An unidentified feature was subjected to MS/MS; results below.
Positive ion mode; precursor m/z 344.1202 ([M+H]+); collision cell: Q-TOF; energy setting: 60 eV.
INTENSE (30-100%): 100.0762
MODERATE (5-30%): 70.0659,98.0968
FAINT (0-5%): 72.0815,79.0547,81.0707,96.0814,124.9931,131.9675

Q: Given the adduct [M+H]+, what is the neutral mass? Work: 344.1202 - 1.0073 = 343.1129 Da.
71 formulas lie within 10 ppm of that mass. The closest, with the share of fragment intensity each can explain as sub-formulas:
C8H22ClN9S2 +0.3 ppm, 100%
C13H21N5O2S2 -2.2 ppm, 100%
C15H22ClN3O2S +2.3 ppm, 100%
C10H23Cl2N7S +4.8 ppm, 100%
Fragment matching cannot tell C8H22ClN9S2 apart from C15H22ClN3O2S; the correct formula is C15H22ClN3O2S (+2.3 ppm, RDBE 6).
What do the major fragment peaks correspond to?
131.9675 C4H3ClNS+, loss of C11H20N2O2
100.0762 C5H10NO+, loss of C10H13ClN2OS; methylene-morpholinium
98.0968 C6H12N+, loss of C9H11ClN2O2S
96.0814 C6H10N+, loss of C9H13ClN2O2S
70.0659 C4H8N+, loss of C11H15ClN2O2S
Putative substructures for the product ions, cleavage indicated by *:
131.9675 *Nc1ccsc1Cl
100.0762 *CN1CCOCC1
98.0968 *CC1CCCN(*)C1
96.0814 *CC1CCCN(*)C1
Annotation: O=C(Nc1ccsc1Cl)N1CCCC(CN2CCOCC2)C1, C15H22ClN3O2S
Because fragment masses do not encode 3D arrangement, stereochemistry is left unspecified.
